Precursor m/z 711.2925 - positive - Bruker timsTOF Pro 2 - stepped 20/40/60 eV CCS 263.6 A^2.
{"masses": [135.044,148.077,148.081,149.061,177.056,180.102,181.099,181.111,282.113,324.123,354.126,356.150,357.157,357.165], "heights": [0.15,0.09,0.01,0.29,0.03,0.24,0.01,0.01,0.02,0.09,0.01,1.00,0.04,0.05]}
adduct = [2M+H]+
formula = C20H21NO5
diagnostic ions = 135.044 = methylenedioxybenzyl or methoxybenzoyl
smiles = COC(=O)c1ccc(CN(C)C(=O)CCc2ccc3c(c2)OCO3)cc1
